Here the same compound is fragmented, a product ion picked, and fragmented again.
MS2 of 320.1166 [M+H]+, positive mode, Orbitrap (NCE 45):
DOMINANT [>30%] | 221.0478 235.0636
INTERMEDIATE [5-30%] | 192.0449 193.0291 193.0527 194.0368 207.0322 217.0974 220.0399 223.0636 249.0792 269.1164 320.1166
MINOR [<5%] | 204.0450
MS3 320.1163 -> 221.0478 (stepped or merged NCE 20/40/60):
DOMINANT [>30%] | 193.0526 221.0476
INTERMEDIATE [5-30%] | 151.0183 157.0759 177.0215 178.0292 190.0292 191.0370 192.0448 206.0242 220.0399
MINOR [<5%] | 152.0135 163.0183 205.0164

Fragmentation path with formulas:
C16H19ClN3O2+ -(C5H9NO)-> C11H10ClN2O+
- What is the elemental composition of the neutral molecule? C16H18ClN3O2
- Putative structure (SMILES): COc1ccc2ncc(Cl)c(N(C)CC(=O)NC3CC3)c2c1
